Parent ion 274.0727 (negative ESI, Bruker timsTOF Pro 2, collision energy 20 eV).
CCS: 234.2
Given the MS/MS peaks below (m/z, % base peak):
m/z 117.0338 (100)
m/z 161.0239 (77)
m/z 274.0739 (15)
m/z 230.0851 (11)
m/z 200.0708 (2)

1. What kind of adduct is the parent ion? [M-H]-
2. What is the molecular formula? C14H13NO5
3. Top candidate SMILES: O=C(O)C1COCCN1C(=O)c1cc2ccccc2o1
